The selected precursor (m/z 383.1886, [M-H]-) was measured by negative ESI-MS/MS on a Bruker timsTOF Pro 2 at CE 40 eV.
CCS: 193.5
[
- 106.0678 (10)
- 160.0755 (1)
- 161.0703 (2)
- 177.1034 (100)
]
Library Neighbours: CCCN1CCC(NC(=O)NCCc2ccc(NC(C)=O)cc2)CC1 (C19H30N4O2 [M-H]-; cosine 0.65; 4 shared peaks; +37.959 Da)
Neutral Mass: 384.1962
Candidate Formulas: C21H25FN4O2 (-0.7 ppm), C21H28N4OS (-6.5 ppm), C18H29ClN4O3 (+8.0 ppm); 66 CHNOPSFCl formulas within 10 ppm
Formula: C21H25FN4O2
Fragments: 177.1034 C10H13N2O-
Smiles: CC(NC(=O)NC1CCN(c2ccccc2F)C1)C(=O)NCc1ccccc1
